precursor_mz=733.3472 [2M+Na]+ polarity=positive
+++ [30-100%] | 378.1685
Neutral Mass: 355.1784
Formula: C21H25NO4
Precursor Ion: C42H50N2NaO8+
Fragments: 378.1685 C21H25NNaO4+
Instrument: Bruker timsTOF Pro 2
Collision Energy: stepped 20/40/60 eV
Ccs: 272.0
